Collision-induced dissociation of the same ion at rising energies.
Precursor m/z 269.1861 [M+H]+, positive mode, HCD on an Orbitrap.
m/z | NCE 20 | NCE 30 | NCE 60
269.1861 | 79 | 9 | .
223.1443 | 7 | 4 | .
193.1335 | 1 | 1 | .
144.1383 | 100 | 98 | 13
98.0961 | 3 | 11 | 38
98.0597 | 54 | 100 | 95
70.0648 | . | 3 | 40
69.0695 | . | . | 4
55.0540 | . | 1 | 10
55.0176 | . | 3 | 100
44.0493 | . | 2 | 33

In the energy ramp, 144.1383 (C8H18NO+) starts as the base peak and 55.0176 (C3H3O+) ends as it.
FRAGMENTS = 144.1383 C8H18NO+, 98.0961 C6H12N+, 98.0597 C5H8NO+, 70.0648 C4H8N+, 55.0540 C4H7+, 55.0176 C3H3O+, 44.0493 C2H6N+
FORMULA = C14H24N2O3
SMILES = C(OCC)C1CCCN(C(=O)C2CCCC(=O)N2)C1
